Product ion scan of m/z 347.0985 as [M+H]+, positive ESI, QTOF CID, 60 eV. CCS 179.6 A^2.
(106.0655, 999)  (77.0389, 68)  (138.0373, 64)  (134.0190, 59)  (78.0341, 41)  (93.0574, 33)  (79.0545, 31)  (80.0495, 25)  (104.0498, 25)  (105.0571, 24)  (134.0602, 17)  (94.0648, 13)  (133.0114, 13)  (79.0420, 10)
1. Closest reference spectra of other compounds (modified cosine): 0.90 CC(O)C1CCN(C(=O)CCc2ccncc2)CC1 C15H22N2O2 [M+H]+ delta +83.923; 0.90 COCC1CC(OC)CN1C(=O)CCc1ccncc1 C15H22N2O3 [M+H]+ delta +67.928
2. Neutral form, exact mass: 346.0907
3. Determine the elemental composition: C18H19ClN2OS
4. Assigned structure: O=C(CCc1ccncc1)N1CCSCC1c1ccc(Cl)cc1
